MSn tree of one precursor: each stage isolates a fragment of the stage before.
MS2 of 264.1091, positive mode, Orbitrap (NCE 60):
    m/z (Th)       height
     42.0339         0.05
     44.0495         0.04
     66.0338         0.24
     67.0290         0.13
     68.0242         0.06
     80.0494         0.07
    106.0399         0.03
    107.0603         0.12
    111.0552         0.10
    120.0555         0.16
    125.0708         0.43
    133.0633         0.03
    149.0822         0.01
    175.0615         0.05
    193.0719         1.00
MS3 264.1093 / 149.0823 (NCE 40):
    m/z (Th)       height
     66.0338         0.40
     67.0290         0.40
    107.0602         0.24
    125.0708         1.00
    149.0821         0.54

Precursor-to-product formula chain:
C11H14N5O3+, minus C4H5NO3 gives C7H9N4+
{"adduct": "[M+H]+", "formula": "C11H13N5O3", "smiles": "Cc1cc(C)n2nc(C(=O)N(C)CC(=O)O)nc2n1"}
